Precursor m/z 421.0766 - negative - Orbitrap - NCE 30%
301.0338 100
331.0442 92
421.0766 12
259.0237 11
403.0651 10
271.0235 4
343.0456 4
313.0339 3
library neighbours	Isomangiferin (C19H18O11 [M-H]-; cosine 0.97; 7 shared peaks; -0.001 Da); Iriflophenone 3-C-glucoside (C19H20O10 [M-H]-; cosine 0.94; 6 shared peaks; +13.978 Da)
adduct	[M-H]-
neutral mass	422.0849
formula	C19H18O11
fragments	331.0442 C16H11O8-; 301.0338 C15H9O7-; 259.0237 C13H7O6-
np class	Shikimates and Phenylpropanoids / Xanthones / Plant xanthones
groups	phenol; alcohol; benzene ring
name	Mangiferin
smiles	O=c1c2cc(O)c(O)cc2oc2cc(O)c(C3OC(CO)C(O)C(O)C3O)c(O)c12
reported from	Mangifera indica, Salacia reticulata, Hypericum sampsonii and 95 more
